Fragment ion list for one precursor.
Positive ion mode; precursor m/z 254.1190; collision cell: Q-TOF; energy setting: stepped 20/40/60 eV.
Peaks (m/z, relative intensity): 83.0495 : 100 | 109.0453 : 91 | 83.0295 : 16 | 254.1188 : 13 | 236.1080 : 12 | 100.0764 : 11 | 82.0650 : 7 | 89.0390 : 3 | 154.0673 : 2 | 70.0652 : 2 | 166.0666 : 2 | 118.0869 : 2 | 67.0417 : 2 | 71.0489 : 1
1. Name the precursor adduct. [M+H]+
2. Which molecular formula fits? C13H16FNO3
3. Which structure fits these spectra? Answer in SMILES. O=C(Cc1ccccc1F)NCC1(O)CCOC1
